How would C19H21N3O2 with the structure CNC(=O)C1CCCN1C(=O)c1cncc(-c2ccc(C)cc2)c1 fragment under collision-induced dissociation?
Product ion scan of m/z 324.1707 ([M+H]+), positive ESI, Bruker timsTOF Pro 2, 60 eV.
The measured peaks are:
115.055:31 128.063:8 139.054:3 140.057:6 141.070:51 151.055:5 152.050:7 153.058:33 155.072:3 166.066:9 167.074:100 168.081:77 170.096:3
CCS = 185.1
